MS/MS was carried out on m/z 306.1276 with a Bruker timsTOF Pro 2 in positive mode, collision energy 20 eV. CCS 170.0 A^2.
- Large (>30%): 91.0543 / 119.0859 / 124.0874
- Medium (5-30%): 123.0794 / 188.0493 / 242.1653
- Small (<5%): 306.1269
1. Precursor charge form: [M+H]+
2. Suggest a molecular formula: C15H19N3O2S
3. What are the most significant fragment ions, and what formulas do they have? 124.0874 C6H10N3+; 119.0859 C9H11+; 91.0543 C7H7+
4. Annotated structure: CCC(c1ccccc1)S(=O)(=O)Cc1nc(C2CC2)n[nH]1
